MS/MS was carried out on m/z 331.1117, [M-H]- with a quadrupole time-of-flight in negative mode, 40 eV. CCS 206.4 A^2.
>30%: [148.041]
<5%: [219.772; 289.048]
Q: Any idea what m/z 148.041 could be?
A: C8H6NO2-
Q: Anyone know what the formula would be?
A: C17H20N2O3S
Q: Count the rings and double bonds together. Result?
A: 9
Q: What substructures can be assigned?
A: amide, phenol, benzene ring, thiazole
Q: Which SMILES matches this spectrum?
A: Cc1nc(C2CCCOC2)sc1C(=O)NCc1cccc(O)c1
